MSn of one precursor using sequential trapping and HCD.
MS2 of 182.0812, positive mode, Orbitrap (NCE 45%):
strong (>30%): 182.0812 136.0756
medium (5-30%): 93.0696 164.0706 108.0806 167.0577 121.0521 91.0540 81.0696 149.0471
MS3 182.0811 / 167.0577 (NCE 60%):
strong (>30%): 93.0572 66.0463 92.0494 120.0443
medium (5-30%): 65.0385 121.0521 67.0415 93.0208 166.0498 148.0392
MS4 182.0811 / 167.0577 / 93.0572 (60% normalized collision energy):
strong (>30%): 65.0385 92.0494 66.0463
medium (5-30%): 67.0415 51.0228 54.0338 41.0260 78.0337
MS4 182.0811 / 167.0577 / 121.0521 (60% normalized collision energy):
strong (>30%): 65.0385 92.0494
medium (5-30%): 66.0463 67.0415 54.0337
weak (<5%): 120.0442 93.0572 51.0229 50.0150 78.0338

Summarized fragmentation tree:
C9H12NO3+, minus CH3 gives C8H9NO3+, minus C2H2O3 gives C6H7N+
C9H12NO3+, minus CH3 gives C8H9NO3+, minus CH2O2 gives C7H7NO+
Which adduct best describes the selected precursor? [M+H]+. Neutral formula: C9H11NO3. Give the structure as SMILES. CC(C)c1ccc(C(=O)O)c(=O)[nH]1.
